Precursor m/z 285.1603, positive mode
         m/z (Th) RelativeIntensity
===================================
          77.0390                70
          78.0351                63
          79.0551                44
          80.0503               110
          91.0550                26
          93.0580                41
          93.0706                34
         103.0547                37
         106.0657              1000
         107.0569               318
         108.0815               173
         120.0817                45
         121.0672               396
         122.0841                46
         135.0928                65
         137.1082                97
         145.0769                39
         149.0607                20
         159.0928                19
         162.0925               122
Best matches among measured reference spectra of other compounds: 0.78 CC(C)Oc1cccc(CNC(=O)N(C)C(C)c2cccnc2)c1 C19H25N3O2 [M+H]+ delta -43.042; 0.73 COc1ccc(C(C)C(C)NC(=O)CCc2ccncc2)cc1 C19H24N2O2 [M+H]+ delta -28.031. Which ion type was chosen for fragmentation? [M+H]+. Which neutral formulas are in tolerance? C17H20N2O2 (+1.9 ppm), C12H20F4N2O (+6.5 ppm), C13H26ClFO3 (-8.5 ppm), C10H25FN4S2 (+9.0 ppm), C14H24N2O2S (-9.9 ppm); 23 CHNOPSFCl formulas within 10 ppm. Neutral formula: C17H20N2O2. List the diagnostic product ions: 77.0390 = phenyl. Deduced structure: CC(c1cccnc1)N(C)C(=O)CCc1cccc(O)c1. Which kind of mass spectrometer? Bruker timsTOF Pro 2. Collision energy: 40 eV. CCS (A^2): 160.7.
